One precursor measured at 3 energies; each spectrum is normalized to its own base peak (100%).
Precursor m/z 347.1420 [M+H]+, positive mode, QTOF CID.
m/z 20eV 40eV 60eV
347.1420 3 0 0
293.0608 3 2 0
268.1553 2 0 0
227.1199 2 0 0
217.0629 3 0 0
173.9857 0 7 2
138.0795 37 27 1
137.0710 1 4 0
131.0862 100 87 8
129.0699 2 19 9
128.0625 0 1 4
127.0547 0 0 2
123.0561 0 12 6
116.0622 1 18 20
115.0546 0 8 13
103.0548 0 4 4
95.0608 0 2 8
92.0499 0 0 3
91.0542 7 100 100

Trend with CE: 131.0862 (C10H11+) dominant early, 91.0542 (C7H7+) dominant late.
Annotate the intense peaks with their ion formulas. 138.0795 C7H10N2O+; 131.0862 C10H11+; 129.0699 C10H9+; 116.0622 C9H8+; 115.0546 C9H7+; 91.0542 C7H7+
Anyone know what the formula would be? C18H22N2O3S
Annotation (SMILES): COc1cc(NC2CC(c3ccccc3)C2)ccc1NS(C)(=O)=O
